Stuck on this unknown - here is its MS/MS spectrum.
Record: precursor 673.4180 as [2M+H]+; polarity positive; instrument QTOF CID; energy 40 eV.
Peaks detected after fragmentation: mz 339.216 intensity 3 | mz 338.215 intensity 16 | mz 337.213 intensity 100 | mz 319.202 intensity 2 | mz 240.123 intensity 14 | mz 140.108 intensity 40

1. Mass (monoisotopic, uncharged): 336.2049
2. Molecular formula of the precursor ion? C36H57N4O8+
3. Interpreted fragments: 337.213 C18H29N2O4+; 240.123 C12H18NO4+; 140.108 C8H14NO+
4. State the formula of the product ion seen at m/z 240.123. C12H18NO4+
5. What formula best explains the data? C18H28N2O4
6. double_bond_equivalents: 6
7. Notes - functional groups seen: carboxylic acid; amide; lactam; piperidine
8. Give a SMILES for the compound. O=C(O)CCC1CCCCN1C(=O)C1CC(=O)N(C2CCCC2)C1
9. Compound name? 3-[1-(1-cyclopentyl-5-oxopyrrolidine-3-carbonyl)piperidin-2-yl]propanoic acid
